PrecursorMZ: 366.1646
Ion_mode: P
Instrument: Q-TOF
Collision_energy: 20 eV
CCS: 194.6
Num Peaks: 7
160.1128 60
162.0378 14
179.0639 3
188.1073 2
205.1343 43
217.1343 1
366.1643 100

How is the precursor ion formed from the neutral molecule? [M+H]+
Formula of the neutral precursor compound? C21H23N3OS
Proposed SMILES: Cc1ccc2c(c1)CCN(CC(=O)NCCc1nc3ccccc3s1)C2
